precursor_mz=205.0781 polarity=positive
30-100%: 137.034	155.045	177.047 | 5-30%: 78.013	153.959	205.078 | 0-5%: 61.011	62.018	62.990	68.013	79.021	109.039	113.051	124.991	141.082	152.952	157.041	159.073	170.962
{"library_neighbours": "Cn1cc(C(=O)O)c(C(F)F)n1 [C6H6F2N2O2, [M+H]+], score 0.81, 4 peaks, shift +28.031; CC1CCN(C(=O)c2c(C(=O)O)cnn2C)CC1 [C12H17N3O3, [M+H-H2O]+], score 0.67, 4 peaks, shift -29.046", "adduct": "[M+H]+", "candidate_formulas": "C8H10F2N2O2 (-1.0 ppm), C9H14FO2P (-3.5 ppm), C10H14ClFO (-4.4 ppm), C11H9FN2O (+4.6 ppm); 5 CHNOPSFCl formulas within 5 ppm", "formula": "C8H10F2N2O2", "precursor_ion": "C8H11F2N2O2+", "smiles": "CCn1nc(C)c(C(=O)O)c1C(F)F", "name": "5-(difluoromethyl)-1-ethyl-3-methyl-1H-pyrazole-4-carboxylic acid", "instrument": "Orbitrap ID-X", "collision_energy": "30% (normalized)"}
